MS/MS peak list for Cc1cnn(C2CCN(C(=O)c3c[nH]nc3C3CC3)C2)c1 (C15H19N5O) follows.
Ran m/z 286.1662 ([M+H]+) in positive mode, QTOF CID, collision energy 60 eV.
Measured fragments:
Intense (> 30 %):
80.050 [C5H6N+]; 107.061 [C6H7N2+]
Moderate (5–30 %):
70.065 [C4H8N+]; 135.056 [C7H7N2O+]; 68.014 [C3H2NO+]; 92.037 [C5H4N2+]
Faint (≤ 5 %):
83.061 [C4H7N2+]; 90.034 [C6H4N+]; 77.039; 67.042 [C4H5N+]
